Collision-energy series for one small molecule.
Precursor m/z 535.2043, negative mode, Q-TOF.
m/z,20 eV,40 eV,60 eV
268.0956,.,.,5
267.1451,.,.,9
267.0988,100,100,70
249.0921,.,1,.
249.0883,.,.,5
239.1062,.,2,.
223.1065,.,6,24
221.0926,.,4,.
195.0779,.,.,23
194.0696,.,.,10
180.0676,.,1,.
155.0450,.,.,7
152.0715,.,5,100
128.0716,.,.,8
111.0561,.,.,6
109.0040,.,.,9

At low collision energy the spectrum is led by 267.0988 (C12H15N2O5-); at high energy, 152.0715 (C8H10NO2-) takes over.
adduct: [2M-H]-
formula: C12H16N2O5
smiles: O1CCC(c2nc(C(=O)NC(C)C(=O)O)co2)CC1
